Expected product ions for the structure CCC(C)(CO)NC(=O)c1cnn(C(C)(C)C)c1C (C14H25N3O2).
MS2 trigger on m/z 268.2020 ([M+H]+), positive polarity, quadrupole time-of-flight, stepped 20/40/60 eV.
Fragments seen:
strong (>30%): 109.041
medium (5-30%): 126.067 165.103 212.140
weak (<5%): 82.029 83.061 86.097 268.202
